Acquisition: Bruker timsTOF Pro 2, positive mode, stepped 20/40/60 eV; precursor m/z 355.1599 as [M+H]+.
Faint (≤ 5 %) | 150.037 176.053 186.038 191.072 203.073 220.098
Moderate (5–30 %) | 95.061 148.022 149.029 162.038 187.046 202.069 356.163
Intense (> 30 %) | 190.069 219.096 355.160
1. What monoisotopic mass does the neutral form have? 354.1514
2. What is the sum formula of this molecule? C19H22N4OS
3. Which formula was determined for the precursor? C19H23N4OS+
4. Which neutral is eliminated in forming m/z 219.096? C7H8N2O
5. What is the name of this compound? 1-[3-(1,3-benzothiazol-2-yl)piperidin-1-yl]-3-(1-methyl-1H-pyrazol-4-yl)propan-1-one
6. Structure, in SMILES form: C1(c2nc3ccccc3s2)CCCN(C(=O)CCc2cnn(C)c2)C1
